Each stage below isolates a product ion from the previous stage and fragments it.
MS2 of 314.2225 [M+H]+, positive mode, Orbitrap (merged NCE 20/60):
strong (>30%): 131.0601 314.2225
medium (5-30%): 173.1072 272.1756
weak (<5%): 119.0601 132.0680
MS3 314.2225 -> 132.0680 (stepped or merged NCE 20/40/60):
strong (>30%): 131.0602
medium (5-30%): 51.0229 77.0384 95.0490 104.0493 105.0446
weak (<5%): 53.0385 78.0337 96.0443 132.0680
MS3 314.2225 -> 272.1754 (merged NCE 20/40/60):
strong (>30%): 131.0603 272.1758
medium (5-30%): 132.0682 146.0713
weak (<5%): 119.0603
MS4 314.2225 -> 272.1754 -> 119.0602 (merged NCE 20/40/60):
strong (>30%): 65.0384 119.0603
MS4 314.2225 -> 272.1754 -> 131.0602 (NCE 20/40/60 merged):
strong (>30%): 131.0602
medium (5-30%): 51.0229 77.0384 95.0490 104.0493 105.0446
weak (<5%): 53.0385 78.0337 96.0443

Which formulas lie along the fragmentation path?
C19H28N3O+ -(C11H20NO)-> C8H8N2+
C19H28N3O+ -(C3H6)-> C16H22N3O+ -(C9H15NO)-> C7H7N2+
C19H28N3O+ -(C3H6)-> C16H22N3O+ -(C8H15NO)-> C8H7N2+
Question: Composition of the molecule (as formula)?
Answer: C19H27N3O
Question: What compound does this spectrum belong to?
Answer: 3-CYCLOPENTYL-N-[(1-PROPYL-1H-1,3-BENZODIAZOL-5-YL)METHYL]PROPANAMIDE
Question: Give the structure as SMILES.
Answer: CCCn1cnc2cc(CNC(=O)CCC3CCCC3)ccc21
